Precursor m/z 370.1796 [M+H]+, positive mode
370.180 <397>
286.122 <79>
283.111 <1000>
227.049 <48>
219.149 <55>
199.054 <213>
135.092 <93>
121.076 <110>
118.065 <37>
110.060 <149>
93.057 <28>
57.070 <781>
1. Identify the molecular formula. C17H27N3O4S
2. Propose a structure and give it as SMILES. CC(C)(C)C(=O)N(CCS(=O)(=O)N1CCOCC1)Cc1ccccn1
3. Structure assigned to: 2,2-dimethyl-N-[2-(4-morpholinylsulfonyl)ethyl]-N-(2-pyridinylmethyl)propanamide
4. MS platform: Orbitrap ID-X
5. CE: NCE 20/30/60 merged
